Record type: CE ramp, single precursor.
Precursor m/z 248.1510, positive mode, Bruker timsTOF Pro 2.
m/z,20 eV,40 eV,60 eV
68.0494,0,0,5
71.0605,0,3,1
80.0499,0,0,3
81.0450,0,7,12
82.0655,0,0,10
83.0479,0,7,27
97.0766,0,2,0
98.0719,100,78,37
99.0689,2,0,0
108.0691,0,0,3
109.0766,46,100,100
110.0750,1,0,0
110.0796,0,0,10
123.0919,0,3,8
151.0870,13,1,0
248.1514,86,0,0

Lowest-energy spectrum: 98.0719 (C4H8N3+) on top. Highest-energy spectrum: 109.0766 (C6H9N2+) on top.
Q: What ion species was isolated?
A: [M+H]+
Q: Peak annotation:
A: 151.0870 C8H11N2O+; 109.0766 C6H9N2+; 98.0719 C4H8N3+; 81.0450 C4H5N2+
Q: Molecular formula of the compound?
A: C12H17N5O
Q: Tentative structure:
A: N(C(=O)CCc1cnn(C)c1C)c1ccnn1C
Q: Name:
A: 3-(1,5-dimethyl-1H-pyrazol-4-yl)-N-(1-methyl-1H-pyrazol-5-yl)propanamide
